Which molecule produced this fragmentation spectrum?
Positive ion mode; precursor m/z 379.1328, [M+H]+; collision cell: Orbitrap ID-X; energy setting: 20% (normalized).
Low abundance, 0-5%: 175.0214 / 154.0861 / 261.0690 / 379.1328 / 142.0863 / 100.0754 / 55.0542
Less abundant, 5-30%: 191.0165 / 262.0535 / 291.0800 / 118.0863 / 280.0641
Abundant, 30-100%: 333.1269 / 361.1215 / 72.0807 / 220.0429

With [M+H]+ as the ion type, we get M = 379.1328 - 1.0073 = 378.1255.
Neutral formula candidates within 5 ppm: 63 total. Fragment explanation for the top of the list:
C17H20FN4O3P -0.5 ppm, 93%
C10H24ClFN6O4S +0.8 ppm, 97%
C16H16F2N6O3 +0.9 ppm, 99%
C12H21F3N2O8 +1.4 ppm, 99%
C18H22N2O5S +1.5 ppm, 100%
m/z 175.0214 fits C18H22N2O5S (as C10H7OS+) and rules out C16H16F2N6O3.
Best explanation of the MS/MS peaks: C18H22N2O5S (+1.5 ppm, RDBE 9).
Interpretation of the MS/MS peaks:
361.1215 C18H21N2O4S+, loss of water (H2O)
333.1269 C17H21N2O3S+, loss of formic acid (or H2O + CO) (CH2O2)
291.0800 C14H15N2O3S+, loss of C4H8O2
262.0535 C13H12NO3S+, loss of C5H11NO2
220.0429 C11H10NO2S+, loss of C7H13NO3
191.0165 C10H7O2S+, loss of C8H16N2O3
175.0214 C10H7OS+, loss of C8H16N2O4
118.0863 C5H12NO2+, loss of C13H11NO3S
72.0807 C4H10N+, loss of C14H13NO5S
Suggested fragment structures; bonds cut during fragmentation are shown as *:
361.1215 *C(=O)C(C)(C)CNC(=O)CCNS(=O)(=O)c1ccc2ccccc2c1
333.1269 *C(C)(C)CNC(=O)CCNS(=O)(=O)c1ccc2ccccc2c1
291.0800 *CNC(=O)CCNS(=O)(=O)c1ccc2ccccc2c1
262.0535 *C(=O)CCNS(=O)(=O)c1ccc2ccccc2c1
Everything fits CC(C)(CNC(=O)CCNS(=O)(=O)c1ccc2ccccc2c1)C(=O)O, a C18H22N2O5S molecule.
